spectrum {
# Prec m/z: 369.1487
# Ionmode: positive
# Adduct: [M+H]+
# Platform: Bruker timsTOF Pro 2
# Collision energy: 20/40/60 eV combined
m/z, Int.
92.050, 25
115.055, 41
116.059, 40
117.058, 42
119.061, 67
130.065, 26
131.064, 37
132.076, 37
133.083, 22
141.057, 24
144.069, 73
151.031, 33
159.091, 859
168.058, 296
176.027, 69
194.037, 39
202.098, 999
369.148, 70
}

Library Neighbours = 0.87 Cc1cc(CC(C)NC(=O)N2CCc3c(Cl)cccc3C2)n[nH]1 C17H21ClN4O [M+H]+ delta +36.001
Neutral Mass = 368.1404
Formula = C20H21ClN4O
Fragments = 202.098 C11H12N3O+; 176.027 C10H7ClN+; 168.058 C9H11ClN+; 159.091 C10H11N2+; 144.069 C9H8N2+; 119.061 C7H7N2+; 117.058 C8H7N+; 115.055 C9H7+
Smiles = Cn1nc(CCNC(=O)N2CCc3cc(Cl)ccc3C2)c2ccccc21
